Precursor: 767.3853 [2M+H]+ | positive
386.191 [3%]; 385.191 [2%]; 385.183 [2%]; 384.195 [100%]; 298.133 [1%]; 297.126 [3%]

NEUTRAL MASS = 383.1879
FORMULA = C18H29N3O4S
FRAGMENTS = 384.195 C18H30N3O4S+; 297.126 C14H21N2O3S+
RDBE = 6
GROUPS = amide, tertiary amine, sulfonamide, benzene ring, morpholine
SMILES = O=S(N)(=O)c1ccc(C)c(C(=O)NCC(CC(C)C)N2CCOCC2)c1
NAME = 2-methyl-N-[4-methyl-2-(morpholin-4-yl)pentyl]-5-sulfamoylbenzamide
INSTRUMENT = Bruker timsTOF Pro 2
COLLISION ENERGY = 40 eV
CCS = 269.6
